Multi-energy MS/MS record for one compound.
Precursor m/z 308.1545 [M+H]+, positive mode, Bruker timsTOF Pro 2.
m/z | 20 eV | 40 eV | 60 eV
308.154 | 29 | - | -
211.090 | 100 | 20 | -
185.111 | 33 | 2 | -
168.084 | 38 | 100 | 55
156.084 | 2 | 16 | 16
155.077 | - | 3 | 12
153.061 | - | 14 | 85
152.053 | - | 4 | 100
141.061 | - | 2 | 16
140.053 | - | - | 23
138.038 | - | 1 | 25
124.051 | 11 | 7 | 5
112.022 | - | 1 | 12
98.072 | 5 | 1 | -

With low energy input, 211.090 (C10H15N2OS+) is the prominent product ion; with high energy input, 152.053 (C8H10NS+) is.
- For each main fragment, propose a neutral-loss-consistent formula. 211.090 C10H15N2OS+, 185.111 C9H17N2S+, 168.084 C9H14NS+, 156.084 C8H14NS+, 155.077 C8H13NS+, 153.061 C8H11NS+, 152.053 C8H10NS+, 141.061 C7H11NS+
- what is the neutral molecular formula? C14H21N5OS
- Structural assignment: Cn1cc(NC(=O)NCCc2nc(C(C)(C)C)cs2)cn1
